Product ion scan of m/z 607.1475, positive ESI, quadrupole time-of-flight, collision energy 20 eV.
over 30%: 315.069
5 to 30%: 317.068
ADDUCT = [2M+Na]+
FORMULA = C13H13FN4OS
PRECURSOR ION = C26H26F2N8NaO2S2+
